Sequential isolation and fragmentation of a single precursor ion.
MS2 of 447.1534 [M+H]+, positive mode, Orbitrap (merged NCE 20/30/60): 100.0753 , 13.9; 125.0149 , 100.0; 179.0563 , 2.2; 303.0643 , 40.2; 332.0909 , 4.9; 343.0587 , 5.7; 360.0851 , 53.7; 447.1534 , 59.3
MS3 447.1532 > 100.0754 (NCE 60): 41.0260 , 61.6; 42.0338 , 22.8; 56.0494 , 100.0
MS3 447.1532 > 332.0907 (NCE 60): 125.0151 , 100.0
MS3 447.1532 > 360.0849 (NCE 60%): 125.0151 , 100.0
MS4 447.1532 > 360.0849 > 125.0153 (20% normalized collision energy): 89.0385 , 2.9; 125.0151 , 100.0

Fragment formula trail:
C20H24ClN6O4+ -(C15H14ClN5O3)-> C5H10NO+
C20H24ClN6O4+ -(C5H9NO2)-> C15H15ClN5O2+
C20H24ClN6O4+ -(C4H9NO)-> C16H15ClN5O3+ -(C9H9N5O3)-> C7H6Cl+
formula	C20H23ClN6O4
smiles	Cn1c(=O)n(Cc2ccc(Cl)cc2)c(=O)c2c1nc(CN1CCOCC1)n2CC(N)=O
